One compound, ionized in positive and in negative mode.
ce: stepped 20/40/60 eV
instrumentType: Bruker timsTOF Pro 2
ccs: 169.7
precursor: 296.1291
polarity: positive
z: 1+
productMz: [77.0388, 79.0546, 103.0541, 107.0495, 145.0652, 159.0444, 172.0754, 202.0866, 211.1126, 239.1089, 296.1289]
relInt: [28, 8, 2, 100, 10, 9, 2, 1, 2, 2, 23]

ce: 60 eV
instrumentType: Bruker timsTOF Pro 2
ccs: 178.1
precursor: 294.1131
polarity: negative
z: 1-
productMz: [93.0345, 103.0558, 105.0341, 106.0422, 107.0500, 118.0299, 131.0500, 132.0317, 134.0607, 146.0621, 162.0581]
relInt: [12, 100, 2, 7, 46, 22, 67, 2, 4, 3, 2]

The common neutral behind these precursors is 295.1218 from 296.1291 as [M+H]+; 295.1204 from 294.1131 as [M-H]-.
Formula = C18H17NO3
Fragments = from the [M-H]- precursor, 131.0500 C9H7O-; 118.0299 C7H4NO-; 107.0500 C7H7O-; 103.0558 C8H7-; 93.0345 C6H5O-
Smiles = Cc1c(C(=O)N(C)Cc2cccc(O)c2)oc2ccccc12
Name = N-[(3-hydroxyphenyl)methyl]-N,3-dimethyl-1-benzofuran-2-carboxamide
